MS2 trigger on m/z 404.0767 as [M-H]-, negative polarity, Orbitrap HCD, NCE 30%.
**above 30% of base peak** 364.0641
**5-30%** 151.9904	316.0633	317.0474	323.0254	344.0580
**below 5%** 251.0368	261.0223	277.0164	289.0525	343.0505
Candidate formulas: C9H13F5N9O2P (-2.5 ppm), C16H20ClNO9 (+3.3 ppm), C20H15ClF3N3O (-3.9 ppm); 100 CHNOPSFCl formulas within 5 ppm
Based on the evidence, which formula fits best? C20H15ClF3N3O
What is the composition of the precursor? C20H14ClF3N3O-
Which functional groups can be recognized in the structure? nitrile; urea; benzene ring; trifluoromethyl; aryl chloride
Annotation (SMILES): C(F)(F)(F)CN1C(=O)Nc2ccc(Cl)cc2C1(c1ccc(C#N)cc1)C1CC1
